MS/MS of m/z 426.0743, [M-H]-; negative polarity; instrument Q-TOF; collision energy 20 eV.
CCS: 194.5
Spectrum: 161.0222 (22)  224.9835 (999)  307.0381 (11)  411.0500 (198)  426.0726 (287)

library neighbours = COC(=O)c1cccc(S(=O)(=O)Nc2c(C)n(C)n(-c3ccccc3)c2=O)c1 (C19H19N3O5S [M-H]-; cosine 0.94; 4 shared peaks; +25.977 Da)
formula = C18H16F3N3O4S
fragments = 411.0500 C17H12F3N3O4S-; 224.9835 C7H4F3O3S-
neutral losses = CH3 (a methyl radical) to 411.0500
groups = sulfonamide; benzene ring; pyrazole; trifluoromethyl
smiles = Cc1c(NS(=O)(=O)c2ccc(OC(F)(F)F)cc2)c(=O)n(-c2ccccc2)n1C
name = N-(1,5-dimethyl-3-oxo-2-phenyl-2,3-dihydro-1H-pyrazol-4-yl)-4-(trifluoromethoxy)benzene-1-sulfonamide
